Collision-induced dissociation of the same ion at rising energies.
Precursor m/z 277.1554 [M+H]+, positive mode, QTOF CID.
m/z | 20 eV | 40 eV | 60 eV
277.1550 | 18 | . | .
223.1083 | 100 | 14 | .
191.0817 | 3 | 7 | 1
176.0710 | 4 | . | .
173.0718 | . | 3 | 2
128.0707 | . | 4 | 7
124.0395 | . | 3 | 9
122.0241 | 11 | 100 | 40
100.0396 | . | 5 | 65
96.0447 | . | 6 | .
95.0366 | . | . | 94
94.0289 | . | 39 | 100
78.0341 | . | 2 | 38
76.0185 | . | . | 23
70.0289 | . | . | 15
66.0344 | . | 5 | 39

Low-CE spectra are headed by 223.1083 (C11H15N2O3+); high-CE spectra are headed by 94.0289 (C5H4NO+).
1. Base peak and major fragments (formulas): 223.1083 C11H15N2O3+, 122.0241 C6H4NO2+, 100.0396 C4H6NO2+, 95.0366 C5H5NO+, 94.0289 C5H4NO+, 78.0341 C5H4N+, 76.0185 C5H2N+, 70.0289 C3H4NO+
2. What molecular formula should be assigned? C15H20N2O3
3. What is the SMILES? C1CCC1Oc1cc(C(=O)N2CCC(OC)C2)ccn1
